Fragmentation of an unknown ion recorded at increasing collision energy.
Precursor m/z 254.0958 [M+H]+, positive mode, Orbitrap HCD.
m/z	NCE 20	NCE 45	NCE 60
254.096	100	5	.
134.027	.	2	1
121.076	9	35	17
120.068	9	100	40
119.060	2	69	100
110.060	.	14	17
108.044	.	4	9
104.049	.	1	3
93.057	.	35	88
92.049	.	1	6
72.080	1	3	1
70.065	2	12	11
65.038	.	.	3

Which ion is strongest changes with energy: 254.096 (C11H16N3O2S+) at the low end, 119.060 (C7H7N2+) at the high end.
{"fragments": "121.076 C7H9N2+; 120.068 C7H8N2+; 119.060 C7H7N2+; 93.057 C6H7N+; 70.065 C4H8N+", "formula": "C11H15N3O2S", "smiles": "O=S(=O)(N1CCCC1)N1CCc2cccnc21"}
